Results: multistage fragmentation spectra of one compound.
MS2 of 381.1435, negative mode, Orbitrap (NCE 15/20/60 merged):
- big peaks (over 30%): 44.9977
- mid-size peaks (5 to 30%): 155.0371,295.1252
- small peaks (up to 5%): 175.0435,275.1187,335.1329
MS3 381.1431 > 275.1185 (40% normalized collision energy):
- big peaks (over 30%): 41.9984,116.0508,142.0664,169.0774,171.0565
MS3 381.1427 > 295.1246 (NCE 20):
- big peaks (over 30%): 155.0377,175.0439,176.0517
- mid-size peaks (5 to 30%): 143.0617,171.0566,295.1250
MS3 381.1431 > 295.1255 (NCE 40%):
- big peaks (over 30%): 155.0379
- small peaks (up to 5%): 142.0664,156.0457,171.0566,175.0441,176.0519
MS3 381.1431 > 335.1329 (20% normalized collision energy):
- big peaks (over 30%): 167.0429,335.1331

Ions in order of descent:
C19H20F3N2O3- -(CH5F3O2)-> C18H15N2O-
C19H20F3N2O3- -(CH4F2O2)-> C18H16FN2O-
C19H20F3N2O3- -(CH4F2O2)-> C18H16FN2O-
C19H20F3N2O3- -(CHFN)-> C18H19F2NO3-
By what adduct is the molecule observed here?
[M+HCOO]-
MolecularFormula:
C18H19F3N2O
What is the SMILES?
c1ccc(C(CC(=O)NCC(N)c2ccccc2)C(F)(F)F)cc1
